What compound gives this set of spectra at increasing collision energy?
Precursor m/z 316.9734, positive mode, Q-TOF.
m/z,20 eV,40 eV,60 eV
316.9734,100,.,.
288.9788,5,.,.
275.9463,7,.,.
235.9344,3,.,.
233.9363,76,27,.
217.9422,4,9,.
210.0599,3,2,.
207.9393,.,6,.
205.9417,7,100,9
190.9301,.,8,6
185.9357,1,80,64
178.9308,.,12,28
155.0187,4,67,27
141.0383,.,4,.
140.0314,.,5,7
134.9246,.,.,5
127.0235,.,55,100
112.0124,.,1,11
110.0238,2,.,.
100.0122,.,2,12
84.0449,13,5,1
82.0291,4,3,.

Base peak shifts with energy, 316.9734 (C11H8BrF2N2O2+) first, then 127.0235 (C6H3F2N+) at the top of the ramp.
1. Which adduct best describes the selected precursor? [M+H]+
2. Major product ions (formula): 233.9363 C7H3BrF2NO+; 205.9417 C6H3BrF2N+; 155.0187 C7H3F2NO+; 127.0235 C6H3F2N+; 112.0124 C6H2F2+; 84.0449 C4H6NO+
3. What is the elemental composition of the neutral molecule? C11H7BrF2N2O2
4. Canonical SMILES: Cc1cc(C(=O)Nc2cc(F)cc(F)c2Br)on1
